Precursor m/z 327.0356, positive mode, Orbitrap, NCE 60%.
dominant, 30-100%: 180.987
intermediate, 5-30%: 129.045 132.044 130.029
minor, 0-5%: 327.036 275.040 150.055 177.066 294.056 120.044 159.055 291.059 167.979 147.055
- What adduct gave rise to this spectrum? [M+H]+
- From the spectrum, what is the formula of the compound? C17H11ClN2OS
- Which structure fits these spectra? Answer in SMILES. O=c1nc(Cc2csc3ccc(Cl)cc23)[nH]c2ccccc12
